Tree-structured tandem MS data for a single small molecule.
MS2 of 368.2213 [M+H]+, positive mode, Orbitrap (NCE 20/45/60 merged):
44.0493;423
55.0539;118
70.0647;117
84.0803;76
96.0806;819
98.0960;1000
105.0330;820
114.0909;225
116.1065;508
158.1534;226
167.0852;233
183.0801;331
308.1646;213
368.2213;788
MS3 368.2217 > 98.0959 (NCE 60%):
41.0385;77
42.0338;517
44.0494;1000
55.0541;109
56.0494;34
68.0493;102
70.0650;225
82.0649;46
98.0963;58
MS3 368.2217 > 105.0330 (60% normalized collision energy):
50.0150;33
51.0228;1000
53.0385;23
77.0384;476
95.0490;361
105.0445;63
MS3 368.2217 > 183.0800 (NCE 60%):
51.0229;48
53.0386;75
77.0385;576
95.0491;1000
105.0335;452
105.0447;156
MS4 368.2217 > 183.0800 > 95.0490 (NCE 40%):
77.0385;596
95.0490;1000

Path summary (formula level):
C23H30NO3+ -(C17H18O3)-> C6H12N+
C23H30NO3+ -(C10H19NO2)-> C13H11O+ -(C7H4)-> C6H7O+
Q: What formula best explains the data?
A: C23H29NO3
Q: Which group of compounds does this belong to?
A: Benzenoids > Benzene and substituted derivatives > Diphenylmethanes
Q: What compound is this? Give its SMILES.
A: c1cccc(C(OCCC)(C(=O)OC2CCN(C)CC2)c2ccccc2)c1
Q: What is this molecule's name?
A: Propiverine
